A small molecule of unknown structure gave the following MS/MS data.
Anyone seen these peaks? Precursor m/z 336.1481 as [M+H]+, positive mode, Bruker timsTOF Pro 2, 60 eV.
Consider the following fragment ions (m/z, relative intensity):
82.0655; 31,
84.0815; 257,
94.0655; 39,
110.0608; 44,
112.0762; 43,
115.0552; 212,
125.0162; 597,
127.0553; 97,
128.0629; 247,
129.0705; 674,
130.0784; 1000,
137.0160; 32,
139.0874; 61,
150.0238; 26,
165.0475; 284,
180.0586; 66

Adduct [M+H]+ -> M = 336.1481 - 1.0073 = 335.1408 Da
Accurate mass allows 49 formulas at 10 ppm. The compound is C17H22ClN3O2 (+2.3 ppm, 8 rings plus double bonds).
Product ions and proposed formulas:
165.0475 C10H10Cl+, loss of C7H13N3O2
130.0784 C10H10+, loss of C7H13ClN3O2
129.0705 C10H9+, loss of C7H14ClN3O2
125.0162 C7H6Cl+, loss of C10H17N3O2; chlorobenzyl
84.0815 C5H10N+, loss of C12H13ClN2O2; tetrahydropyridinium (piperidine type)
Identification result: 3-[2-(2-chlorophenyl)pyrrolidine-1-carbonyl]piperidine-1-carboxamide (C17H22ClN3O2) with SMILES NC(=O)N1CCCC(C(=O)N2CCCC2c2ccccc2Cl)C1.
